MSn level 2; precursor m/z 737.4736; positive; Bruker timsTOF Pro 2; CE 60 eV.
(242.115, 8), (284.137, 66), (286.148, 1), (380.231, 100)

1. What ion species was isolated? [2M+Na]+
2. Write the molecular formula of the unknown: C21H31N3O2
3. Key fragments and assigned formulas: 380.231 C21H31N3NaO2+, 284.137 C14H19N3NaO2+
4. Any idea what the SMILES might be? C1CCCCCC1c1noc(CC2CCCN(C(=O)CCCC#C)C2)n1
